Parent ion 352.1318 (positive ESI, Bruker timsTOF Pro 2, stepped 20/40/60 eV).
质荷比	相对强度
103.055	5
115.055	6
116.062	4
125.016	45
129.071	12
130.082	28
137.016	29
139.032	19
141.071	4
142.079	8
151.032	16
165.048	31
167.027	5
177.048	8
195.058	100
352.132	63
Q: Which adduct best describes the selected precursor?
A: [M+H]+
Q: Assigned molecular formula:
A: C18H22ClNO4
Q: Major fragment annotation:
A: 195.058 C11H12ClO+; 165.048 C10H10Cl+; 125.016 C7H6Cl+
Q: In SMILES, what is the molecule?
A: OC(=O)C1(C)CCN(C(=O)C2(c3ccc(Cl)cc3)CCOCC2)C1
